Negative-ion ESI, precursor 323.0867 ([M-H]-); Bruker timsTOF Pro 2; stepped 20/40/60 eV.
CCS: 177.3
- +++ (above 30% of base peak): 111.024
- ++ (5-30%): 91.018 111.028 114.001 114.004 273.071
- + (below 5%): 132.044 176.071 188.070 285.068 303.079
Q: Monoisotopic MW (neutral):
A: 324.0944
Q: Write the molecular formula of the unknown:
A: C15H17FN2O3S
Q: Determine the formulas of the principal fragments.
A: 303.079 C15H15N2O3S-; 114.001 C4H4NOS-; 91.018 C6H3O-
Q: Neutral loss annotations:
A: FH (hydrogen fluoride) to 303.079
Q: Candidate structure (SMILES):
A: CCC(Oc1ccccc1F)C(=O)NCc1nc(CO)cs1
